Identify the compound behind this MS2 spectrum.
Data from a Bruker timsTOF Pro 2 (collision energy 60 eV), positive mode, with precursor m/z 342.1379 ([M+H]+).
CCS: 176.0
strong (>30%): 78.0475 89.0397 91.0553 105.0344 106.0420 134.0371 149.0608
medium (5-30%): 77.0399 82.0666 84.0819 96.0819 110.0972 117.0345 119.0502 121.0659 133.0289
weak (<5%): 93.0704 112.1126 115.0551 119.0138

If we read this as [M+H]+, the neutral should be 342.1379 - 1.0073 = 341.1306 Da.
Of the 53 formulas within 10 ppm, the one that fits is C16H23NO5S (+2.7 ppm, RDBE 6).
Peak-by-peak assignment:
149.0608 C9H9O2+, loss of C7H15NO3S
134.0371 C8H6O2+, loss of C8H18NO3S
106.0420 C7H6O+, loss of C9H18NO4S
105.0344 C7H5O+, loss of C9H19NO4S; benzoyl
91.0553 C7H7+, loss of C9H17NO5S
89.0397 C7H5+, loss of C9H19NO5S
78.0475 C6H6+, loss of C10H18NO5S
Fragment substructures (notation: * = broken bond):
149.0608 *c1ccc(C)c(C(=O)OC)c1
91.0553 *c1ccc(C)c(*)c1
89.0397 *c1ccc(C)c(*)c1
These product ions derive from C(C)(O)C1CCCCN1S(=O)(=O)c1ccc(C)c(C(=O)OC)c1, molecular formula C16H23NO5S.
